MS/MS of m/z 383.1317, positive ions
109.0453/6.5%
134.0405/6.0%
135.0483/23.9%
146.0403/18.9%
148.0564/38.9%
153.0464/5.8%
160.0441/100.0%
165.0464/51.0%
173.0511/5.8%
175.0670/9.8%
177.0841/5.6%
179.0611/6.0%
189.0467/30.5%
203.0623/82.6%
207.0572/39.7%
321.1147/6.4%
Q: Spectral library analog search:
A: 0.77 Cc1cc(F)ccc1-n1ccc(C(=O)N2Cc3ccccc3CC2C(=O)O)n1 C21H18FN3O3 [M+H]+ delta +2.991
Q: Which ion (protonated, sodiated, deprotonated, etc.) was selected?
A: [M+H]+
Q: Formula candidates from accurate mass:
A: C9H21F3N6O5S (-0.5 ppm), C20H16F2N4O2 (+0.8 ppm), C11H22N6O7S (-6.9 ppm), C13H25F3O7S (-7.6 ppm), C11H19F5N4O5 (-8.2 ppm); 137 CHNOPSFCl formulas within 10 ppm
Q: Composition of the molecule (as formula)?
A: C20H16F2N4O2
Q: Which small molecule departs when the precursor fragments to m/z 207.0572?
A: C10H9FN2
Q: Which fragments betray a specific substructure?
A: 109.0453 = fluorobenzyl
Q: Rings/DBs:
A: 14
Q: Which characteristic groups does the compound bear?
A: amide, lactam, benzene ring, pyrazole, aryl fluoride
Q: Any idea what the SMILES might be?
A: Cc1cc(F)ccc1-n1ccc(C(=O)Nc2cc3c(cc2F)NC(=O)CC3)n1
Q: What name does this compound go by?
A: 1-(4-fluoro-2-methylphenyl)-N-(7-fluoro-2-oxo-1,2,3,4-tetrahydroquinolin-6-yl)-1H-pyrazole-3-carboxamide
Q: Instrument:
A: Bruker timsTOF Pro 2
Q: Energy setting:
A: 60 eV
Q: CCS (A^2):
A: 200.4
